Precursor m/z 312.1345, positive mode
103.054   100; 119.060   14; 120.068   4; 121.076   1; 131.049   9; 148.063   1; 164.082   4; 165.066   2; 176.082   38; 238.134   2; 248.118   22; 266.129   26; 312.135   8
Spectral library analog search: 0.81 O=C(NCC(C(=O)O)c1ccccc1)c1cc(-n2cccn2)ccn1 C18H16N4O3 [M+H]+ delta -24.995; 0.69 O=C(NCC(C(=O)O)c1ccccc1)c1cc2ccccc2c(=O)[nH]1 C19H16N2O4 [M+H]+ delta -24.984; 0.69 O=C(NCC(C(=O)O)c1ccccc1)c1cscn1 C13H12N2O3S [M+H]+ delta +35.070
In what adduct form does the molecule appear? [M+H]+
Formulas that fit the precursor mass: C17H17N3O3 (+0.7 ppm), C10H17N9OS (-1.5 ppm), C10H23ClN5O2P (-1.8 ppm), C14H24ClF2NS (-4.4 ppm); 18 CHNOPSFCl formulas within 5 ppm
What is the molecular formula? C17H17N3O3
For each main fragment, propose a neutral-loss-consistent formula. 266.129 C16H16N3O+, 248.118 C16H14N3+, 176.082 C9H10N3O+, 119.060 C7H7N2+, 103.054 C8H7+
RDB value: 11
Please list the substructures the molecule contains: carboxylic acid, amide, benzene ring, pyrimidine
Enter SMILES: O=C(NCC(C(=O)O)c1ccccc1)c1ccnc(C2CC2)n1
Instrument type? Orbitrap ID-X
Which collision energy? 30% (normalized)
